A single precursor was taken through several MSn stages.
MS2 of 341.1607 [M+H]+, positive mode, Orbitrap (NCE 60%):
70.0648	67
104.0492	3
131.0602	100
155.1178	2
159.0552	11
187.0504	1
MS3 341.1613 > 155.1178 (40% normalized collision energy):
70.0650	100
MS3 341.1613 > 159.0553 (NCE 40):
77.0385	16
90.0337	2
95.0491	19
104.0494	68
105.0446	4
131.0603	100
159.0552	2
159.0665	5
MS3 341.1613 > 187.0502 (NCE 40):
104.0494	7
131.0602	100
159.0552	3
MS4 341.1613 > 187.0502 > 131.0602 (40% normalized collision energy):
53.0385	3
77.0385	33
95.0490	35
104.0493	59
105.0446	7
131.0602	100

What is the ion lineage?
C18H21N4O3+ -(C10H6N2O2)-> C8H15N2O+
C18H21N4O3+ -(C9H14N2O2)-> C9H7N2O+
C18H21N4O3+ -(C8H14N2O)-> C10H7N2O2+ -(C2O2)-> C8H7N2+
1. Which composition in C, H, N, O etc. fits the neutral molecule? C18H20N4O3
2. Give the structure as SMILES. O=C(NC1CC1)C1CCCN1C(=O)Cn1c(=O)cnc2ccccc21
